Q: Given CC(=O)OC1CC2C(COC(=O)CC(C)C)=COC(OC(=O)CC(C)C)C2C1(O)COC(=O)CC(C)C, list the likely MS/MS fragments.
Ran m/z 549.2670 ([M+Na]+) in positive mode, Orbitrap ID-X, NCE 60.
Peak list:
strong (>30%): 105.0695 [C8H9+] 133.0645 [C9H9O+]
medium (5-30%): 57.0697 [C4H9+] 161.0595 [C10H9O2+] 79.0539 [C6H7+] 151.0752 [C9H11O2+] 103.0539 85.0645 [C5H9O+] 91.0540 [C7H7+]
weak (<5%): 95.0488 [C6H7O+] 115.0538 95.0852 [C7H11+]
